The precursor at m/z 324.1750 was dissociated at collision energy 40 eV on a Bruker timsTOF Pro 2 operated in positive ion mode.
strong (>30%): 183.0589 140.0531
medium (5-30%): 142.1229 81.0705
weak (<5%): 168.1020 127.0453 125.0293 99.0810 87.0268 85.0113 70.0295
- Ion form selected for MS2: [M+H]+
- Formulas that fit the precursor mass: C16H25N3O2S (+3.0 ppm), C14H27FNO4P (+4.8 ppm), C9H22FN9OS (+7.8 ppm), C15H24F3NO3 (-9.6 ppm); 28 CHNOPSFCl formulas within 10 ppm
- State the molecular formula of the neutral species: C16H25N3O2S
- Identify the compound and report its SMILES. CCc1cnc(CCNC(=O)N2CCOC3(CCCC3)C2)s1
